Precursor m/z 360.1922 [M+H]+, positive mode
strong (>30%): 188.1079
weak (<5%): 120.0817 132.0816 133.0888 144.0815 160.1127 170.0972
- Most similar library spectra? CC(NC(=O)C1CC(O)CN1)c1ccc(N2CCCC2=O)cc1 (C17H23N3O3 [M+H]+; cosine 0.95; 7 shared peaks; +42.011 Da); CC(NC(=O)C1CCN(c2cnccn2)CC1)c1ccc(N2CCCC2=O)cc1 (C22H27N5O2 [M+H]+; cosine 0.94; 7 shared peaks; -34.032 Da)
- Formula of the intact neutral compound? C19H25N3O4
- Label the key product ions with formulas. 188.1079 C12H14NO+, 170.0972 C12H12N+, 132.0816 C9H10N+, 120.0817 C8H10N+
- Please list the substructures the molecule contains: amide, lactam, alcohol, benzene ring, pyrrolidine
- Deduced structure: CC(=O)N1CC(O)CC1C(=O)NC(C)c1ccc(N2CCCC2=O)cc1
- Instrument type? Bruker timsTOF Pro 2
- CE: 20/40/60 eV combined
- CCS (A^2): 180.9
